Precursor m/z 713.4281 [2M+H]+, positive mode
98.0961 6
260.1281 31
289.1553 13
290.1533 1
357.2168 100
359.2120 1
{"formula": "C21H28N2O3", "rdbe": "9", "smiles": "O=C(C1CC(=O)N(C2CCCC2)C1)N1CCC(c2ccc(O)cc2)CC1", "instrument": "Bruker timsTOF Pro 2", "collision_energy": "40 eV", "ccs": "274.0"}
